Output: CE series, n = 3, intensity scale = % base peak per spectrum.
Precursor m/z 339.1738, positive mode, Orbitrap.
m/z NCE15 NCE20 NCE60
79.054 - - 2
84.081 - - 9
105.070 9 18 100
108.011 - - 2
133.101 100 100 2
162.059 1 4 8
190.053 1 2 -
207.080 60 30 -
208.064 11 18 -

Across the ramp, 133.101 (C10H13+) is the base peak at the low end and 105.070 (C8H9+) at the high end.
How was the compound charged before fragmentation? [M+H]+
Key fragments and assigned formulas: 133.101 C10H13+; 105.070 C8H9+
Provide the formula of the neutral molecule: C17H26N2O3S
SMILES: c1cc(C)ccc1C(CC)NC(=O)C1CCCN(S(C)(=O)=O)C1
